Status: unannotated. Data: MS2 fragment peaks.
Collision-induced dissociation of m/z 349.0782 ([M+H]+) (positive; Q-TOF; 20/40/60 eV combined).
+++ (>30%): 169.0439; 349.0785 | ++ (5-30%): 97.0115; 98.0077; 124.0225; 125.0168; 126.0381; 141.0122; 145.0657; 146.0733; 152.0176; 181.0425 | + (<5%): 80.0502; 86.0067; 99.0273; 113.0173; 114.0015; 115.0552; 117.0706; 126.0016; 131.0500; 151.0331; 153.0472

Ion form [M+H]+; neutral M computed as 349.0782 - 1.0073 = 348.0709.
A 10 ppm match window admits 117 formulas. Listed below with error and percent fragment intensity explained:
C10H8F4N8O2 +0.8 ppm, 100%
C10H17ClN8S2 +0.9 ppm, 100%
C15H16N4O2S2 -1.6 ppm, 100%
C13H10F2N8S -2.3 ppm, 100%
C17H17ClN2O2S +2.9 ppm, 100%
Explained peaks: C17H17ClN2O2S ties C10H8F4N8O2. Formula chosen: C17H17ClN2O2S (+2.9 ppm, RDBE 10).
The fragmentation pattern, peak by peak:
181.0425 C8H9N2OS+, loss of C9H9ClO
169.0439 C7H9N2OS+, loss of C10H9ClO
152.0176 C7H6NOS+, loss of C10H12ClNO
145.0657 C10H9O+, loss of C7H9ClN2OS
141.0122 C5H5N2OS+, loss of C12H13ClO
126.0381 C6H8NS+, loss of C11H10ClNO2
125.0168 C5H5N2S+, loss of C12H13ClO2
124.0225 C6H6NS+, loss of C11H12ClNO2
98.0077 C4H4NS+, loss of C13H14ClNO2
Fragmentation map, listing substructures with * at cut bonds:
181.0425 *C(*)NC(=O)c1scnc1C1CC1
169.0439 *NC(=O)c1scnc1C1CC1
152.0176 *C(=O)c1scnc1C1CC1
145.0657 *c1ccc2c(c1)OCCCC2*
The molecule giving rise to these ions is O=C(NC1CCCOc2cc(Cl)ccc21)c1scnc1C1CC1 (C17H17ClN2O2S).
